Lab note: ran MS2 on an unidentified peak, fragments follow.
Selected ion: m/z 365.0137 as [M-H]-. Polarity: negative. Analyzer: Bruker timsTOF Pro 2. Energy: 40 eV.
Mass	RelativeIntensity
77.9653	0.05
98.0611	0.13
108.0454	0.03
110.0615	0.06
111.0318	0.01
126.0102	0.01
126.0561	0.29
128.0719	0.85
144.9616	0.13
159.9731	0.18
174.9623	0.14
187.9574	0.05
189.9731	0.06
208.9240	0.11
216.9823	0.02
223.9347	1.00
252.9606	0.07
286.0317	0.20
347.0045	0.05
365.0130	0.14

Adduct [M-H]- -> M = 365.0137 + 1.0073 = 366.0210 Da
How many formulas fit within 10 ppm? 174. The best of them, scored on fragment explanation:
C13H16Cl2N2O4S +0.5 ppm, 99%
C8H13ClF2N4O6S -0.7 ppm, 99%
C12H16ClN2O5PS +1.0 ppm, 100%
Tie-break: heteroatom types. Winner C13H16Cl2N2O4S (+0.5 ppm, RDBE 6); runner-up C12H16ClN2O5PS needs more element kinds.
Interpretation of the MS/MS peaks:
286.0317 C12H13ClNO3S-, loss of CH2ClNO
223.9347 C6H4Cl2NO2S-, loss of C7H11NO2
174.9623 C6H4ClO2S-, loss of C7H11ClN2O2
144.9616 C6H3Cl2-, loss of C7H12N2O4S
128.0719 C6H10NO2-, loss of C7H5Cl2NO2S
126.0561 C6H8NO2-, loss of C7H7Cl2NO2S
98.0611 C5H8NO-, loss of C8H7Cl2NO3S
Substructure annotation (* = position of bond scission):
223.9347 *NS(=O)(=O)c1ccc(Cl)cc1Cl
144.9616 *c1ccc(Cl)cc1Cl
128.0719 *C1(C(N)=O)CCOCC1
126.0561 *C1(C(N)=O)CCOCC1
We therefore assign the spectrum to C1COCCC1(CNS(=O)(=O)c1ccc(Cl)cc1Cl)C(N)=O, a compound of formula C13H16Cl2N2O4S.
